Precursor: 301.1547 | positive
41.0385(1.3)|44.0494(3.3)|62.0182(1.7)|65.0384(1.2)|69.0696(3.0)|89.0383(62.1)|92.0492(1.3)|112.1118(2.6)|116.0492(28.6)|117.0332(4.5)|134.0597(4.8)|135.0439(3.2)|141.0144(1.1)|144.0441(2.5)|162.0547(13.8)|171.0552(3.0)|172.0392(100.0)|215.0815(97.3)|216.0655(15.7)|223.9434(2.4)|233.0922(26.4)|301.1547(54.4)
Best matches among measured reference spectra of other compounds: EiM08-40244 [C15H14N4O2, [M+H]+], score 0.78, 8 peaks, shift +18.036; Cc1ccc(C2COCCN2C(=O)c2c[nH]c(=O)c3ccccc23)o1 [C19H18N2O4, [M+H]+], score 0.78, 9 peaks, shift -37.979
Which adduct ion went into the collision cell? [M+H]+
Neutral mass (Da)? 300.1474
Molecular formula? C17H20N2O3
SMILES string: C(C)C1(C)COCCN1C(=O)c1ccc(-c2cnco2)cc1
Instrument: Orbitrap ID-X
CE: NCE 15/20/30/60 merged
